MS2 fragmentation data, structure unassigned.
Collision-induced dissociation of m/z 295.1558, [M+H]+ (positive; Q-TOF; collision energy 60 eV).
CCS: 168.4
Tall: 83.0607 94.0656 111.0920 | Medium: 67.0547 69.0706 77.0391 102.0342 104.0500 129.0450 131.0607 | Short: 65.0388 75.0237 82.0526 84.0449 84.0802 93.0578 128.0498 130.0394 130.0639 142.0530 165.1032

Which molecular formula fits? C17H18N4O. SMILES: N#Cc1ccccc1N1CC(c2nc(C3CCCC3)no2)C1. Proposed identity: 2-[3-(3-cyclopentyl-1,2,4-oxadiazol-5-yl)azetidin-1-yl]benzonitrile.
